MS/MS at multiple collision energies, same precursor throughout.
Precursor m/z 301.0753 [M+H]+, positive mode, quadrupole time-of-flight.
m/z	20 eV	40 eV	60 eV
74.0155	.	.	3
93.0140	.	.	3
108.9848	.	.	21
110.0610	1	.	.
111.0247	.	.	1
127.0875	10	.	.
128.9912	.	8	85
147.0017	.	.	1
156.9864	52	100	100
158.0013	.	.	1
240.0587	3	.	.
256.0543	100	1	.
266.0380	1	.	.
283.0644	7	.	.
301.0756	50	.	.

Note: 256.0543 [C12H12ClFNO2+] is the top peak at low CE, replaced by 156.9864 [C7H3ClFO+] once the energy is high.
Molecular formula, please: C13H14ClFN2O3
Structure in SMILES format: NC(=O)C1(O)CCCN(C(=O)c2ccc(Cl)cc2F)C1
